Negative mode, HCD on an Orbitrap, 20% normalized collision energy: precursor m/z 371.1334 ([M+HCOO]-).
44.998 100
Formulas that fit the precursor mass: C15H25F3S2 (+0.7 ppm), C15H17F3N4O (-0.8 ppm), C12H18N6O5 (+4.1 ppm); 25 CHNOPSFCl formulas within 5 ppm
Proposed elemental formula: C15H17F3N4O
Can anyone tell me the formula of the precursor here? C16H18F3N4O3-
Which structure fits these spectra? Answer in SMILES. CCC(=O)NCc1cn(C(C)c2ccc(C(F)(F)F)cc2)nn1
